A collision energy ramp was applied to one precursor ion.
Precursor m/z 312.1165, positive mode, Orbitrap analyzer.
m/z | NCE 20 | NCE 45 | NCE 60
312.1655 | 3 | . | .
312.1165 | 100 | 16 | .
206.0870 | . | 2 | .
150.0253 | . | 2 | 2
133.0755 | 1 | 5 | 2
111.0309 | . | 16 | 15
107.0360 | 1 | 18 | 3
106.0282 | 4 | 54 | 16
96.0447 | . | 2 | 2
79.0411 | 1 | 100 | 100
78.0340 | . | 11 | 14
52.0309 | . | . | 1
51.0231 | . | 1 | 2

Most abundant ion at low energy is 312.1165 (C17H18N3OS+); at high energy it is 79.0411 (C5H5N+).
ADDUCT: [M+H]+
FORMULA: C17H17N3OS
SMILES: CCC1CCc2c(sc(NC(=O)c3ccncc3)c2C#N)C1
